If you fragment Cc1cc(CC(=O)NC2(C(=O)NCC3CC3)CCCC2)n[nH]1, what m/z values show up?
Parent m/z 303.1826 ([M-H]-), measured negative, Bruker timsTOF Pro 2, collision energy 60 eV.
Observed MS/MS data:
83.050, 16
93.046, 37
95.061, 100
110.061, 64
119.049, 50
121.040, 15
164.107, 41
181.134, 67
Ion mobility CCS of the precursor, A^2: 174.3
